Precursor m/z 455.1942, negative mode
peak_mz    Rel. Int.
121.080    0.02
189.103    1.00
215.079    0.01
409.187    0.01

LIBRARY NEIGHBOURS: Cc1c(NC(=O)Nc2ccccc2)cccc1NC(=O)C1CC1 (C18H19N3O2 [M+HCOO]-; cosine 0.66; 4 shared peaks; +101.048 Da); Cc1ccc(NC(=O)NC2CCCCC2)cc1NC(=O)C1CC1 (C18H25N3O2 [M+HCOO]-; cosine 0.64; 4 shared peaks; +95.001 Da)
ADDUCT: [M+HCOO]-
FORMULA: C22H26N4O4
FRAGMENTS: 189.103 C11H13N2O-
SMILES: Cc1ccc(NC(=O)C2CC2)cc1NC(=O)NC1CCN(C(=O)c2ccoc2)CC1
INSTRUMENT: Bruker timsTOF Pro 2
COLLISION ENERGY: 40 eV
CCS: 219.9
